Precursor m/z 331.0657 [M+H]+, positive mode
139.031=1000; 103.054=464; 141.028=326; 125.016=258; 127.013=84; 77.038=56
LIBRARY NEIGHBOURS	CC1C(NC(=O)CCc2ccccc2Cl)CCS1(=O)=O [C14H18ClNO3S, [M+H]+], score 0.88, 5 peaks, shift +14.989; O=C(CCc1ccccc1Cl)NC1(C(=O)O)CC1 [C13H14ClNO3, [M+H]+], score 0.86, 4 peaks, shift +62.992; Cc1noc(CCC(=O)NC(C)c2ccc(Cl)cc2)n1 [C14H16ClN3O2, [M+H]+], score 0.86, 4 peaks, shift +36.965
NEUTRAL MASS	330.0583
CANDIDATE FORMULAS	C14H13ClF2N2O3 (+0.4 ppm), C11H17Cl2F5O (+2.3 ppm), C11H7FN10S (+7.4 ppm), C22H12ClF (-8.3 ppm), C15H6N8O2 (-8.9 ppm); 98 CHNOPSFCl formulas within 10 ppm
FORMULA	C14H13ClF2N2O3
RDBE	8
GROUPS	amide, benzene ring, aryl chloride
SMILES	Cc1onc(OC(F)F)c1NC(=O)CCc1ccccc1Cl
INSTRUMENT	Bruker timsTOF Pro 2
COLLISION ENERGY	40 eV
CCS	165.1
